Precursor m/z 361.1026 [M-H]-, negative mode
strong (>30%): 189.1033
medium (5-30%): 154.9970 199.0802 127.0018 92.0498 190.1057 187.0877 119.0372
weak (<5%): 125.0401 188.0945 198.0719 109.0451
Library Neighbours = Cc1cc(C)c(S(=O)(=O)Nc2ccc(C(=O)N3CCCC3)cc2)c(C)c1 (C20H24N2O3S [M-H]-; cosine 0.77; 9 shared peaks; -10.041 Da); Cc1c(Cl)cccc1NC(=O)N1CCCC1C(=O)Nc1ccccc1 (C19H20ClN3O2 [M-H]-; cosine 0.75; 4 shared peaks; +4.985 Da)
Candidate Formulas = C18H19FN2O3S (-0.5 ppm), C15H29Cl2FS2 (+7.5 ppm), C12H17F2N6O3P (+8.5 ppm); 118 CHNOPSFCl formulas within 10 ppm
Formula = C18H19FN2O3S
Fragments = 189.1033 C11H13N2O-; 187.0877 C11H11N2O-; 154.9970 C7H4FOS-; 127.0018 C6H4FS-; 119.0372 C7H5NO-; 109.0451 C7H6F-; 92.0498 C6H6N-
Rdbe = 10
Name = 5-fluoro-2-methyl-N-[4-(pyrrolidine-1-carbonyl)phenyl]benzene-1-sulfonamide
Smiles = Cc1ccc(F)cc1S(=O)(=O)Nc1ccc(C(=O)N2CCCC2)cc1
Instrument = Bruker timsTOF Pro 2
Collision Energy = 60 eV
Ccs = 197.7
